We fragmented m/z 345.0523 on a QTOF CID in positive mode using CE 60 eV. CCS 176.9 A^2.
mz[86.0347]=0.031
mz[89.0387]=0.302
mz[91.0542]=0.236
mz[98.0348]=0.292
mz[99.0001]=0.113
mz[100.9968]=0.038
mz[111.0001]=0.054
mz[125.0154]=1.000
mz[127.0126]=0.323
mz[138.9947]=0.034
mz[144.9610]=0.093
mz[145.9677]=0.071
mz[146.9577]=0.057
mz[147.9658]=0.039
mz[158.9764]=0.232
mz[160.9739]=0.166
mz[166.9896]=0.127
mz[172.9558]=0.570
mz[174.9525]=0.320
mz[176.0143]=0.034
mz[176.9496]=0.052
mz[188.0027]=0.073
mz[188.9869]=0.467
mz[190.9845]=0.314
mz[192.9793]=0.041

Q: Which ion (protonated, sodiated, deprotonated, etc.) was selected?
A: [M+H]+
Q: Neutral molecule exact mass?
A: 344.0443
Q: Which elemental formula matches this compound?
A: C13H14Cl2N4O3
Q: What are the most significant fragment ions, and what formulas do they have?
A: 188.9869 C8H7Cl2O+; 172.9558 C7H3Cl2O+; 125.0154 C7H6Cl+
Q: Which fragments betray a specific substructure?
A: 125.0154 = chlorobenzyl; 91.0542 = benzyl/tropylium
Q: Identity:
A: methyl 2-(3,4-dichlorophenyl)-2-{methyl[(5-oxo-2,5-dihydro-1H-1,2,4-triazol-3-yl)methyl]amino}acetate
Q: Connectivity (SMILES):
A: COC(=O)C(c1ccc(Cl)c(Cl)c1)N(C)Cc1nc(=O)[nH][nH]1
